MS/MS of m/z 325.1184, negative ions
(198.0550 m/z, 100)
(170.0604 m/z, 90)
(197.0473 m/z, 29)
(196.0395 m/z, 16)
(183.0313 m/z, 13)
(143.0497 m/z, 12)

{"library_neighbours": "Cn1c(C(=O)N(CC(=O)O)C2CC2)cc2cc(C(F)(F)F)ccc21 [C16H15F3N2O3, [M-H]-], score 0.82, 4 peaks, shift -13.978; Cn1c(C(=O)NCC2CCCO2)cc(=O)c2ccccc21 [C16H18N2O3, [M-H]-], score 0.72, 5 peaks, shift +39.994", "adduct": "[M-H]-", "neutral_mass": "326.1267", "candidate_formulas": "C13H27ClN2OS2 (+1.1 ppm), C12H27N2O2PS2 (+1.6 ppm), C11H20F6N2S (+1.6 ppm), C18H18N2O4 (-3.0 ppm); 27 CHNOPSFCl formulas within 5 ppm", "formula": "C18H18N2O4", "fragments": "198.0550 C12H8NO2-, 197.0473 C12H7NO2-, 170.0604 C11H8NO-", "smiles": "Cn1c(C(=O)NCC2CCCO2)cc2c(=O)oc3ccccc3c21", "name": "1-METHYL-4-OXO-N-[(OXOLAN-2-YL)METHYL]-1H,4H-CHROMENO[4,3-B]PYRROLE-2-CARBOXAMIDE", "instrument": "Orbitrap ID-X", "collision_energy": "NCE 60%"}
